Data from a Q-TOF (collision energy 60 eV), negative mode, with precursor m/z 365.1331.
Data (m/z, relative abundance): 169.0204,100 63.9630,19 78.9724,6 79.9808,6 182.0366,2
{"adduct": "[M-H]-", "neutral_mass": "366.1402", "precursor_ion": "C21H21N2O2S-", "fragments": "169.0204 C7H7NO2S-, 79.9808 H2NO2S-, 78.9724 HNO2S-, 63.9630 O2S-", "formula": "C21H22N2O2S", "rdbe": "12", "groups": "secondary amine, sulfonamide, benzene ring", "name": "4-{2-[(diphenylmethyl)amino]ethyl}benzene-1-sulfonamide", "smiles": "NS(=O)(=O)c1ccc(CCNC(c2ccccc2)c2ccccc2)cc1"}
